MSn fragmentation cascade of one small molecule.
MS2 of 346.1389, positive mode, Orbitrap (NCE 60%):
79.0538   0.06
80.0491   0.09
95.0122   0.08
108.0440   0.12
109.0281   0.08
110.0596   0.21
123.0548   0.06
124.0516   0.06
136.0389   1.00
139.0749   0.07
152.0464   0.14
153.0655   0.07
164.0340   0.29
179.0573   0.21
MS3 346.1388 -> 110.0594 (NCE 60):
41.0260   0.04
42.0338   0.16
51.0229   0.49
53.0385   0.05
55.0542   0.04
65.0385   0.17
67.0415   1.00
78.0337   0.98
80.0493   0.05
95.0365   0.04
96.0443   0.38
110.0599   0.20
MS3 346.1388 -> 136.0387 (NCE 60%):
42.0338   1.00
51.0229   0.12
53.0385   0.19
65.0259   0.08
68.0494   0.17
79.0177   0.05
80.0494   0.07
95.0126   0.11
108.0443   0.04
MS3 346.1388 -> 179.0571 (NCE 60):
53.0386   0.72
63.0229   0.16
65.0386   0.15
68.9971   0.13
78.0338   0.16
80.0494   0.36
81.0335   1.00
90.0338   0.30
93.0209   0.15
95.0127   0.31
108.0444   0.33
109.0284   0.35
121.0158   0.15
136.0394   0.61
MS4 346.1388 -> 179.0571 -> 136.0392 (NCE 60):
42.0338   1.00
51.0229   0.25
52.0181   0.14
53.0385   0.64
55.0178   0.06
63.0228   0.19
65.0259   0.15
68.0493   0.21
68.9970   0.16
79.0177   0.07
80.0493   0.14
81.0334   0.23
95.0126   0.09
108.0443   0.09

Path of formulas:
C17H20N3O5+ -(C11H12N2O4)-> C6H8NO+
C17H20N3O5+ -(C10H14N2O3)-> C7H6NO2+
C17H20N3O5+ -(C8H11N2O2)-> C9H9NO3+ -(C2H3O)-> C7H6NO2+
Ionized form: [M+H]+. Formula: C17H19N3O5. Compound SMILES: COc1cc(OC)c(OC)cc1C=NNC(=O)c1ccc(=O)n(C)c1.
